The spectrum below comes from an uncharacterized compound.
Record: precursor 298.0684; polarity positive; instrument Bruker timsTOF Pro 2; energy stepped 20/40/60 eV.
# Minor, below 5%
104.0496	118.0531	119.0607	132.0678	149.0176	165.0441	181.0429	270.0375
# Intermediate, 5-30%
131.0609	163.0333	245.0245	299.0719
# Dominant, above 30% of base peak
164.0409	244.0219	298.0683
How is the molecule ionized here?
[M+H]+
Monoisotopic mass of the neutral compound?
297.0606
Precursor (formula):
C12H16N3O2S2+
Formula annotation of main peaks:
244.0219 C8H10N3O2S2+, 164.0409 C8H8N2S+, 163.0333 C8H7N2S+, 131.0609 C8H7N2+
Assignment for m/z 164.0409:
C8H8N2S+
Lost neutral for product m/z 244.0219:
C4H6
Formula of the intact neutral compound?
C12H15N3O2S2
Count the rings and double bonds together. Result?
7
Detected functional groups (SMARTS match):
sulfonamide, thioether, benzene ring, imidazole
So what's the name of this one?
2-[(cyclopropylmethyl)sulfanyl]-1-methyl-1H-1,3-benzodiazole-5-sulfonamide
Compound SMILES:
O=S(N)(=O)c1ccc2c(c1)nc(SCC1CC1)n2C
